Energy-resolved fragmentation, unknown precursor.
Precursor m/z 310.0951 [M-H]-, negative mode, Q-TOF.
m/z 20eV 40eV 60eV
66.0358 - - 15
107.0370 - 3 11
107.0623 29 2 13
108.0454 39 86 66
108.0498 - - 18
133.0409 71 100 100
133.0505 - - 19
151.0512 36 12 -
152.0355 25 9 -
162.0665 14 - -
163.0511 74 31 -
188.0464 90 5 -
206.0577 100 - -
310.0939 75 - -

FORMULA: C15H13N5O3
NAME: 6-methyl-2-oxo-N-{[3-(pyridin-3-yl)-1,2,4-oxadiazol-5-yl]methyl}-1,2-dihydropyridine-3-carboxamide
SMILES: Cc1ccc(C(=O)NCc2nc(-c3cccnc3)no2)c(=O)[nH]1
